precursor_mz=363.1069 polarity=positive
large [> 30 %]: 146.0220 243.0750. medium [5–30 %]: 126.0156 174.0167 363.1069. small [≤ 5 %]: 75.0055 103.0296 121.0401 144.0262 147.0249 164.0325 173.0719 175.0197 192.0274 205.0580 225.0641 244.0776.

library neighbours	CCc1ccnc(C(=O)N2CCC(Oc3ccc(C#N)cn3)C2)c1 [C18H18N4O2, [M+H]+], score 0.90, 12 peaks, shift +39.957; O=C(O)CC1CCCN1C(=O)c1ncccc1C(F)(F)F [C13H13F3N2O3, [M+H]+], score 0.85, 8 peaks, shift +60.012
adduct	[M+H]+
candidate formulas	C14H23ClN4OS2 (-1.5 ppm), C17H13F3N4O2 (+1.6 ppm), C11H24ClN2O7P (-3.7 ppm); 121 CHNOPSFCl formulas within 10 ppm
formula	C17H13F3N4O2
fragments	243.0750 C11H10F3N2O+, 174.0167 C7H3F3NO+, 146.0220 C6H3F3N+
groups	amide, nitrile, pyridine, pyrrolidine, trifluoromethyl
name	6-({1-[6-(trifluoromethyl)pyridine-2-carbonyl]pyrrolidin-3-yl}oxy)pyridine-3-carbonitrile
smiles	c1(C#N)ccc(OC2CCN(C(=O)c3cccc(C(F)(F)F)n3)C2)nc1
instrument	Bruker timsTOF Pro 2
collision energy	20/40/60 eV combined
ccs	183.0
